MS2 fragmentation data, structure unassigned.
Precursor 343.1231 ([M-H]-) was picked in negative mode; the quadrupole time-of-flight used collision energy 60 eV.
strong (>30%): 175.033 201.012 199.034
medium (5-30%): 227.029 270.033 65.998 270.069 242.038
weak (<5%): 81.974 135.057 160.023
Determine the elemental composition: C17H20N4O2S
Structure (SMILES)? C(=O)(Nc1cc(-c2ccccc2)ns1)N1CCCC1C(=O)N(C)C
